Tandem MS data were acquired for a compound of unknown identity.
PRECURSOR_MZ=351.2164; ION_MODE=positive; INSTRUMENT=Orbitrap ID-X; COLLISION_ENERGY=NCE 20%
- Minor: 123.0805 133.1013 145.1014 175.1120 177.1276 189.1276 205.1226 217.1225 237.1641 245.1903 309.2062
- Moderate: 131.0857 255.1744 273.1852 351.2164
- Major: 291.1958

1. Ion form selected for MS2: [M+H]+
2. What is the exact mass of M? 350.2093
3. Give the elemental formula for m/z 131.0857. C10H11+
4. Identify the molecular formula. C20H30O5
5. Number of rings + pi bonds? 6
6. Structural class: Fatty acids and conjugates
7. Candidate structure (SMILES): CCC=CCC1=C(CCCCC(CCC(=O)O)OC(C)=O)CCC1=O
